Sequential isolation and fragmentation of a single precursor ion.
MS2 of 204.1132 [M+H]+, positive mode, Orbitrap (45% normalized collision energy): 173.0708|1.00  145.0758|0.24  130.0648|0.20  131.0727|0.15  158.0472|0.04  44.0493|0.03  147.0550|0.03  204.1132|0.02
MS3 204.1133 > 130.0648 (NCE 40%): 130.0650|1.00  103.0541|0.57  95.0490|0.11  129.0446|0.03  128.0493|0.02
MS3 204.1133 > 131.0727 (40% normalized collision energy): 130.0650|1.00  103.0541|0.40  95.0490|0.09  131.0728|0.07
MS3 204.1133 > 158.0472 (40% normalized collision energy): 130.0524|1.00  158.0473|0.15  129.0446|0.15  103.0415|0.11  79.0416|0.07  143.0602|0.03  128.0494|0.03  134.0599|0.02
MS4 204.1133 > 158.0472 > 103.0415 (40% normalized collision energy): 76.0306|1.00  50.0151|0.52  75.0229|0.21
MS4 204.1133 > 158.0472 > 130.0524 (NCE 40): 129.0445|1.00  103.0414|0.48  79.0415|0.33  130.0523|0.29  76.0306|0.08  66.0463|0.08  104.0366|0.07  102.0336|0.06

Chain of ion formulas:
C11H14N3O+ -(C2H8N)-> C9H6N2O+ -(C2HNO)-> C7H5N+
C11H14N3O+ -(C2H8N)-> C9H6N2O+ -(CO)-> C8H6N2+
{"formula": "C11H13N3O", "class": "Organoheterocyclic compounds > Benzimidazoles", "smiles": "CNC1Cc2cccc3[nH]c(=O)n(c23)C1", "name": "Sumanirole"}
